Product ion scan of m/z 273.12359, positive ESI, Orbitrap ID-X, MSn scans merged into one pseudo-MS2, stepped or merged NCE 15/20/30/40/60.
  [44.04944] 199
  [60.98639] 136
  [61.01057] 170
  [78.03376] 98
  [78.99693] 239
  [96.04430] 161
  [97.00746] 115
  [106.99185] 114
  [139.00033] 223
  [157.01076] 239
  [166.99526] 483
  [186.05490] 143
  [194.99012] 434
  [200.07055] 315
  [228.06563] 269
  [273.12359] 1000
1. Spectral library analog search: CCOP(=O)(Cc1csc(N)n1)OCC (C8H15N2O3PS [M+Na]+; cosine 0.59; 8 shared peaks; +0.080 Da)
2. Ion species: [M+H]+
3. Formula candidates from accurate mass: C7H18ClFN6O2 (-0.2 ppm), C15H16N2O3 (+0.8 ppm), C13H18F2N2S (+1.6 ppm), C12H17FN2O4 (-3.4 ppm); 13 CHNOPSFCl formulas within 5 ppm
4. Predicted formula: C15H16N2O3
5. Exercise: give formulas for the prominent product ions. 228.06563 C13H10NO3+; 200.07055 C12H10NO2+; 186.05490 C11H8NO2+; 96.04430 C5H6NO+; 44.04944 C2H6N+
6. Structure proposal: CN(C)C(=O)COc1ccc(Oc2ccccn2)cc1
